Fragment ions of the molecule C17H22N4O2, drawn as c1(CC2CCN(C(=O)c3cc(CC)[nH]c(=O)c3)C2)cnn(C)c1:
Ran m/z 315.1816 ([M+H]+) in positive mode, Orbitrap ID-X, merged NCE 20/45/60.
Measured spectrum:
56.0495|79(C3H6N+) 67.0178|31(C4H3O+) 67.0542|48(C5H7+) 79.0542|458 94.0651|211(C6H8N+) 95.0492|104(C6H7O+) 95.0604|192(C5H7N2+) 122.0601|379(C7H8NO+) 149.1075|25(C9H13N2+) 150.0551|753(C8H8NO2+) 166.1342|24(C9H16N3+) 315.1818|1000(C17H23N4O2+)
